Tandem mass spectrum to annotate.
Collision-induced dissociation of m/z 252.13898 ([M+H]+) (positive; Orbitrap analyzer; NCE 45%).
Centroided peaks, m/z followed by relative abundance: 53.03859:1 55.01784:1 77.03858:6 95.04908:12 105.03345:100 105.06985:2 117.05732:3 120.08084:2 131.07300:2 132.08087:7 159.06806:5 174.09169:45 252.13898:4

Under [M+H]+, neutral M equals 252.13898 - 1.0073 = 251.1317 Da.
At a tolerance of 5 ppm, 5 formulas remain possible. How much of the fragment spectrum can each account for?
C9H19ClFN5 +1.6 ppm, 27%
C14H18FNO2 -1.8 ppm, 100%
C17H17NO +2.7 ppm, 100%
C7H15F2N7O +4.3 ppm, 43%
Rather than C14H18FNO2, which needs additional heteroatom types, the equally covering C17H17NO is selected (+2.7 ppm, RDBE 10).
Fragment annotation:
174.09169 C11H12NO+, loss of benzene (C6H6)
159.06806 C10H9NO+, loss of C7H9
132.08087 C9H10N+, loss of C8H8O
117.05732 C8H7N+, loss of C9H11O
105.03345 C7H5O+, loss of C10H13N; benzoyl
77.03858 C6H5+, loss of C11H13NO; phenyl
Product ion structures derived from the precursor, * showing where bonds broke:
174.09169 *C(=O)C=CNc1cc(C)ccc1C
105.03345 *C(=O)c1ccccc1
77.03858 *c1ccccc1
The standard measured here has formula C17H17NO and structure Cc1ccc(C)c(NC=CC(=O)c2ccccc2)c1.
